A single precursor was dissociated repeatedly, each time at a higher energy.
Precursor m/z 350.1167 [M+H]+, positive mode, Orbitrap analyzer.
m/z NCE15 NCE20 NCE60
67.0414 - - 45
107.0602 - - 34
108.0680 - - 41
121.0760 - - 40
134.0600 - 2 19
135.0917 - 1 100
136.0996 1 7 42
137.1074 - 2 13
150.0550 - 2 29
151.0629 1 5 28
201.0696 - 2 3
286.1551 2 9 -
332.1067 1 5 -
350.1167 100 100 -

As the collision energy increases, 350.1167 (C16H20N3O4S+) gives way to 135.0917 (C8H11N2+) as the dominant ion.
1. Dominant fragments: 151.0629 C8H9NO2+; 150.0550 C8H8NO2+; 137.1074 C8H13N2+; 136.0996 C8H12N2+; 135.0917 C8H11N2+; 134.0600 C8H8NO+; 121.0760 C7H9N2+; 108.0680 C6H8N2+
2. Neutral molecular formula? C16H19N3O4S
3. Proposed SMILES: c12nn(C)c(S(=O)(=O)N(C)c3ccc(C(=O)O)cc3)c1CCCC2
